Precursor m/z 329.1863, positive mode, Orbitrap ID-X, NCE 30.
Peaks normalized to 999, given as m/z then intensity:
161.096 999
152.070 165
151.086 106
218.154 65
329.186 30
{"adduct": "[M+H]+", "candidate_formulas": "C19H24N2O3 (+1.0 ppm), C11H28N4O5S (+3.0 ppm), C14H24F4N2O2 (+5.0 ppm); 20 CHNOPSFCl formulas within 5 ppm", "formula": "C19H24N2O3", "fragments": "218.154 C14H20NO+; 161.096 C11H13O+; 152.070 C8H10NO2+; 151.086 C8H11N2O+", "rdbe": "9", "smiles": "CC(C)(C)c1ccc(C(=O)NCCCNC(=O)c2ccco2)cc1"}
